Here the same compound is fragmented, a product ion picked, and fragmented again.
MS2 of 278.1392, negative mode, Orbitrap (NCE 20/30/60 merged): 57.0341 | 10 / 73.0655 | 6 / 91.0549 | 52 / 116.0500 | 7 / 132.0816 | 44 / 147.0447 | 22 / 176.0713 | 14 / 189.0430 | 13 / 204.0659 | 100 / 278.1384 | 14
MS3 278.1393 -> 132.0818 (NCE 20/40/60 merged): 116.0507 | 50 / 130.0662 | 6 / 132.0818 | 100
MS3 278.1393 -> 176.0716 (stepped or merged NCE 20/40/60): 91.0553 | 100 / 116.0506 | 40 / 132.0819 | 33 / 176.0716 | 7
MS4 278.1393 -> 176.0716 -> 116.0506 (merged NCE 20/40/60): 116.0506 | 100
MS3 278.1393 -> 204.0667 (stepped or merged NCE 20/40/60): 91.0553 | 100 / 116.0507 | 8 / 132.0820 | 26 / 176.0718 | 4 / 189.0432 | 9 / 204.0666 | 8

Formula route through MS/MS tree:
C15H20NO4- -(C6H10O4)-> C9H10N-
C15H20NO4- -(C5H10O2)-> C10H10NO2- -(C2H4O2)-> C8H6N-
C15H20NO4- -(C4H10O)-> C11H10NO3-
{"adduct": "[M-H]-", "formula": "C15H21NO4", "smiles": "CN(C(=O)OC(C)(C)C)C(Cc1ccccc1)C(=O)O", "name": "Boc-N-Me-Phe-OH"}
